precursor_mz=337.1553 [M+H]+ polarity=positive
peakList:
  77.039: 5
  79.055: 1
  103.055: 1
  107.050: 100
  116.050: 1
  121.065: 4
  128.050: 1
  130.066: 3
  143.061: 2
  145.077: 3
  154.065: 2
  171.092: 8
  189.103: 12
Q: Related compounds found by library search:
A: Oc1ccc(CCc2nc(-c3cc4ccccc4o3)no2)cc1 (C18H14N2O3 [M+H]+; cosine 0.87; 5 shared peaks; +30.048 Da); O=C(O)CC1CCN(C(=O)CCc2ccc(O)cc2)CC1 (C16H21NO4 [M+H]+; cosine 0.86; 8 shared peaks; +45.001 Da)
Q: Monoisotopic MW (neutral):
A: 336.1474
Q: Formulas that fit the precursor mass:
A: C20H20N2O3 (+1.9 ppm), C18H22F2N2S (+2.5 ppm), C10H18F2N8O3 (+3.1 ppm), C19H25ClO3 (-3.6 ppm), C15H26F2N2S2 (-7.5 ppm); 52 CHNOPSFCl formulas within 10 ppm
Q: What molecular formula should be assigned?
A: C20H20N2O3
Q: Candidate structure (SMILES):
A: N#Cc1cccc(C2CN(C(=O)CCc3ccc(O)cc3)CCO2)c1
Q: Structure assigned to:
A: 3-{4-[3-(4-hydroxyphenyl)propanoyl]morpholin-2-yl}benzonitrile
Q: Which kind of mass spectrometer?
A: Bruker timsTOF Pro 2
Q: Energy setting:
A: 40 eV
Q: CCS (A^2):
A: 183.7
